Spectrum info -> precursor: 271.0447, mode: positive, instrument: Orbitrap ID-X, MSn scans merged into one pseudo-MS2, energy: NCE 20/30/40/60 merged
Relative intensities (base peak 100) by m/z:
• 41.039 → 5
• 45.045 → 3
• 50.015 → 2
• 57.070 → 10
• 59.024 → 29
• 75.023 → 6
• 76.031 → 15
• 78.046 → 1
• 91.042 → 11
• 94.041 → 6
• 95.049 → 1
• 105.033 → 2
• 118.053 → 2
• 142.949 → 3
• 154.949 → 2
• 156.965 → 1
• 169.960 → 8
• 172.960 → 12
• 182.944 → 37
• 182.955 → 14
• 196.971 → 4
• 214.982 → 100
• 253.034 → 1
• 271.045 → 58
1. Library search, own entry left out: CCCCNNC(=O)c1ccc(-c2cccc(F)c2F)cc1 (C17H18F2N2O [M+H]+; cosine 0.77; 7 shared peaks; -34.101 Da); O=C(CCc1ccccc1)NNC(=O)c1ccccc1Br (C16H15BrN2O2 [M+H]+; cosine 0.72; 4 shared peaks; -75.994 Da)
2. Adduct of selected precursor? [M+H]+
3. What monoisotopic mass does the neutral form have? 270.0368
4. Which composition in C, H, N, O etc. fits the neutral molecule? C11H15BrN2O
5. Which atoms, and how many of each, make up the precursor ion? C11H16BrN2O+
6. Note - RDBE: 5
7. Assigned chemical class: Benzoic acids and derivatives
8. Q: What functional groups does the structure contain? amide, benzene ring, aryl bromide
9. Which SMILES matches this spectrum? CCCCNNC(=O)c1ccc(Br)cc1
